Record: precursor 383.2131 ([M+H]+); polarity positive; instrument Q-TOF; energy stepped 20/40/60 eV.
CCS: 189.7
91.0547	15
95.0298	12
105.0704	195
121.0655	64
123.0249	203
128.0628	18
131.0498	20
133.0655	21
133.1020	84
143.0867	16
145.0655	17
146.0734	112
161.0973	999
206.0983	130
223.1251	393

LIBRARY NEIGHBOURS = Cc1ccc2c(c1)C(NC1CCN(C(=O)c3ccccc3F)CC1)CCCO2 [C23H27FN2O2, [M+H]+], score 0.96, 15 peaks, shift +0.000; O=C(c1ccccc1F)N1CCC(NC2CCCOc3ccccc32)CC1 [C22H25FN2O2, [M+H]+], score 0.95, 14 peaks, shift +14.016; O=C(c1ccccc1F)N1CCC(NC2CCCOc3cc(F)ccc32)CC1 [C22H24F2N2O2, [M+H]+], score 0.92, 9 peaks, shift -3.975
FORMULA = C23H27FN2O2
FRAGMENTS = 223.1251 C12H16FN2O+, 123.0249 C7H4FO+, 105.0704 C8H9+
NAME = 1-(2-fluorobenzoyl)-N-(8-methyl-2,3,4,5-tetrahydro-1-benzoxepin-5-yl)piperidin-4-amine
SMILES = Cc1ccc2c(c1)OCCCC2NC1CCN(C(=O)c2ccccc2F)CC1
